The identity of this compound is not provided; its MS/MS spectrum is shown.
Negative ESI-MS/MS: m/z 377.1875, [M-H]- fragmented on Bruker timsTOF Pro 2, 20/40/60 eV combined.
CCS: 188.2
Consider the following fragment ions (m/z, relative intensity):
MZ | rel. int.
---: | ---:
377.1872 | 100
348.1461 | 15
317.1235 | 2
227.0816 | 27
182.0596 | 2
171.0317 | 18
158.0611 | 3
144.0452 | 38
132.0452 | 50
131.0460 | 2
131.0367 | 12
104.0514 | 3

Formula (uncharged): C23H26N2O3. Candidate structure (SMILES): CCOc1cccc2[nH]cc(CC(=O)N(Cc3ccccc3OC)C3CC3)c12. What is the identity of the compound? N-cyclopropyl-2-(4-ethoxy-1H-indol-3-yl)-N-[(2-methoxyphenyl)methyl]acetamide.
